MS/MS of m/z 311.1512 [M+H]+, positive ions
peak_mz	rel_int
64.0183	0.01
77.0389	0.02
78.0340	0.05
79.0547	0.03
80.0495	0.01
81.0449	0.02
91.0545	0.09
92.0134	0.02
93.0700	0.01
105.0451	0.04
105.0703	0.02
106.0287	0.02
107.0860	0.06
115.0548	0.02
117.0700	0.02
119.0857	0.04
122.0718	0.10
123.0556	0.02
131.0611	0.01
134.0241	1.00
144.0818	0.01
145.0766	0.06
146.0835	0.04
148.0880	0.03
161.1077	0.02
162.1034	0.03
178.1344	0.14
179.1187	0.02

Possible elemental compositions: C10H18N10S (+0.8 ppm), C17H18N4O2 (+3.1 ppm), C12H19ClN8 (+5.8 ppm), C15H28Cl2O2 (-8.7 ppm); 32 CHNOPSFCl formulas within 10 ppm. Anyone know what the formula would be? C17H18N4O2. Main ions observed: 178.1344 C10H16N3+; 145.0766 C9H9N2+; 134.0241 C7H4NO2+; 122.0718 C6H8N3+; 78.0340 C5H4N+. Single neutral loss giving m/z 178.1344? C7H3NO2. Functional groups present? amide, nitrile, furan, pyrimidine. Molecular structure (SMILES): Cc1oc(C#N)cc1C(=O)Nc1ncc2c(n1)CCC(C)(C)C2. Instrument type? Bruker timsTOF Pro 2. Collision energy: 60 eV. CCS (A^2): 181.0.
